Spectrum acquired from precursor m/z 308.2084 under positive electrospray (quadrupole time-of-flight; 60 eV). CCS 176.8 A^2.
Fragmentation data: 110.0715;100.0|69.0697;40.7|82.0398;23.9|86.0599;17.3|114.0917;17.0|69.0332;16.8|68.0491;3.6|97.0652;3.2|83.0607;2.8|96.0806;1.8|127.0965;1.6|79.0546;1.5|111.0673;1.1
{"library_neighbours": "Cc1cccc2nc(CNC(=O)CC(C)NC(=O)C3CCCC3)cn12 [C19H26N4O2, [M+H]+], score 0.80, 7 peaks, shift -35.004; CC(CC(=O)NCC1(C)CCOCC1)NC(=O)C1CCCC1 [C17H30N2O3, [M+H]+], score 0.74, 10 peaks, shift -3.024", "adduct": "[M+H]+", "formula": "C15H25N5O2", "fragments": "110.0715 C5H8N3+, 82.0398 C3H4N3+, 69.0697 C5H9+", "smiles": "CCC(NC(=O)CC(C)NC(=O)C1CCCC1)c1nnc[nH]1"}
